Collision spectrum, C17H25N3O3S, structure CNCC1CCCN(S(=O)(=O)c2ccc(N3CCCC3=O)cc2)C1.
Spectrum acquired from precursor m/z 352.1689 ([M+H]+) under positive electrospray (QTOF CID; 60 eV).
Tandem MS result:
82.0653:11; 91.0546:5; 96.0811:4; 104.0500:19; 105.0702:6
115.0545:11; 117.0592:20; 130.0656:3; 132.0447:22; 132.0812:10
160.0764:100; 176.0713:27
Ion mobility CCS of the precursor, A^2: 183.5
